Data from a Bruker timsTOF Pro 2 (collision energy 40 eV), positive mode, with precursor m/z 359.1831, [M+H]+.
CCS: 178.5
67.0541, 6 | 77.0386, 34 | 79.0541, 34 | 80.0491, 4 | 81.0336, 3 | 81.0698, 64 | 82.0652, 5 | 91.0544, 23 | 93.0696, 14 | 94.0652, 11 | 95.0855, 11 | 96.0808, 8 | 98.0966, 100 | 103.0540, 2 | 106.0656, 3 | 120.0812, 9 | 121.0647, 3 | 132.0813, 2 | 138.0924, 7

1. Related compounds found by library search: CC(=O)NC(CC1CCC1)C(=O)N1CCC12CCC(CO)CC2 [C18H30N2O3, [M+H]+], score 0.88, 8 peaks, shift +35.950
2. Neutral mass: 358.1753
3. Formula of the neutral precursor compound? C17H22N6O3
4. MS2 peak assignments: 98.0966 C6H12N+; 81.0698 C6H9+; 79.0541 C6H7+
5. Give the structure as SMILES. C#CCCC1(CCC(=O)NC2CCCCC2n2cc(C(=O)O)nn2)N=N1
